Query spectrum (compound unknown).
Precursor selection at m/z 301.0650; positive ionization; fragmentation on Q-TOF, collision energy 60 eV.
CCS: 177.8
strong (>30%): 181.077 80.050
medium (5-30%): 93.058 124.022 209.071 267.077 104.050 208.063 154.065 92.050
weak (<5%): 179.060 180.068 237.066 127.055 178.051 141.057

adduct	[M+H]+
neutral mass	300.0569
precursor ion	C15H13N2O3S+
fragments	178.051 C9H8NO3+, 124.022 C6H6NS+, 104.050 C7H6N+, 93.058 C6H7N+, 92.050 C6H6N+, 80.050 C5H6N+
formula	C15H12N2O3S
rdbe	11
groups	ester, methoxy, thioether, benzene ring, pyridine
smiles	COC(=O)c1ccc2nc(SCc3ccncc3)oc2c1
